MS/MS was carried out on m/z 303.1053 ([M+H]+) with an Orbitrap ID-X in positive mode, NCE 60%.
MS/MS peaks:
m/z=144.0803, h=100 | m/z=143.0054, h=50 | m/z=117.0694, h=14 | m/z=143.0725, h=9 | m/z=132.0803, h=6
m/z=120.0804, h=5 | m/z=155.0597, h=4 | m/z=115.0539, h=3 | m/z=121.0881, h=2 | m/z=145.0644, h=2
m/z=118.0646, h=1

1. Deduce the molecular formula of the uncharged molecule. C17H16ClFN2
2. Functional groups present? secondary amine, benzene ring, indole, aryl fluoride, aryl chloride
3. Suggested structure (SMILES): Fc1cccc(Cl)c1CNCCc1c[nH]c2ccccc12
